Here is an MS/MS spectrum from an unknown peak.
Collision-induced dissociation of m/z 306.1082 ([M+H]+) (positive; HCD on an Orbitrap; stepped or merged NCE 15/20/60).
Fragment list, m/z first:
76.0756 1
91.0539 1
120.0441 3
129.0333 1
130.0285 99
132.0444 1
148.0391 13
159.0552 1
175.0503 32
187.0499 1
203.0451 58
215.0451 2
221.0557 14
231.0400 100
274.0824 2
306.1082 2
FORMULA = C14H15N3O5
SMILES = COCCNC(=O)Cn1nc(C(=O)O)c2ccccc2c1=O
